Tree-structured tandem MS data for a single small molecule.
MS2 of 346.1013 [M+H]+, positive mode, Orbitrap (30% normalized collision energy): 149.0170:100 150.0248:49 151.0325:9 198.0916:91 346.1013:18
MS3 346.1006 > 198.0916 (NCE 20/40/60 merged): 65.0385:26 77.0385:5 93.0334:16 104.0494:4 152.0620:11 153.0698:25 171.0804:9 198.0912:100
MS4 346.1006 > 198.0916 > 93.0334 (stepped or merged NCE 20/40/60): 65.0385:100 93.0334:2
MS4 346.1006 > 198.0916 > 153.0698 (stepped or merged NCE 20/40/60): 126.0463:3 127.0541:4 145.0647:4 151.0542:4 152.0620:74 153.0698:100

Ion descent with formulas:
C20H16N3OS+ -(C7H4N2S)-> C13H12NO+ -(C7H7N)-> C6H5O+
C20H16N3OS+ -(C7H4N2S)-> C13H12NO+ -(CH3NO)-> C12H9+
Which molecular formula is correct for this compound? C20H15N3OS. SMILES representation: C(=NNc1nc2ccccc2s1)c1cccc(Oc2ccccc2)c1.
